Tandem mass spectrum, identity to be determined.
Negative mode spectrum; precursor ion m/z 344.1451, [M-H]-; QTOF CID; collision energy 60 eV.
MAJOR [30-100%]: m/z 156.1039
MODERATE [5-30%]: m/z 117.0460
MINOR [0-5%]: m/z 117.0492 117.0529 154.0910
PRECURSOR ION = C18H22N3O2S-
FORMULA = C18H23N3O2S
RDBE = 9
SMILES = c1ccccc1Nc1nc(CN2C(C)CC(C(=O)O)CC2C)cs1
